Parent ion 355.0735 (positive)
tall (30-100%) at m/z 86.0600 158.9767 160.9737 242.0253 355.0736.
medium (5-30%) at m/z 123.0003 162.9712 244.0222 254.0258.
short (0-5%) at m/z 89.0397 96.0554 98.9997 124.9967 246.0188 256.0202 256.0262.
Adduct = [M+H]+
Candidate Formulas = C9H13F3N8S2 (+1.6 ppm), C16H16F2N2OS2 (-2.8 ppm), C15H16Cl2N4O2 (+3.4 ppm), C9H21F2N2O4PS2 (+3.9 ppm), C8H21Cl2FN6S2 (+9.0 ppm); 140 CHNOPSFCl formulas within 10 ppm
Formula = C15H16Cl2N4O2
Rdbe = 9
Smiles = O=C(Nc1ccnn1Cc1cccc(Cl)c1Cl)C1CNCCO1
Instrument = Bruker timsTOF Pro 2
Collision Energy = 20/40/60 eV combined
Ccs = 174.8
